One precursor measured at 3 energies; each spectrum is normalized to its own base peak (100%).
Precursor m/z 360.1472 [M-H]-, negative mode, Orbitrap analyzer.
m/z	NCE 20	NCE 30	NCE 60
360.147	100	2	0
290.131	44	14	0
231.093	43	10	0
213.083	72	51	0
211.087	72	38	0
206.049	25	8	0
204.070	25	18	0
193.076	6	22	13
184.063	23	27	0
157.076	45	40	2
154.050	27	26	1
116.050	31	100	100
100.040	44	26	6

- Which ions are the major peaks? 290.131 C15H17FN3O2-; 157.076 C10H9N2-; 154.050 C7H8NO3-; 100.040 C4H6NO2-
- So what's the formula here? C17H20FN5O3
- Connectivity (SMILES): C(C)(=O)N1CC(O)CC1C(=O)Nc1nnn(Cc2ccccc2F)c1C
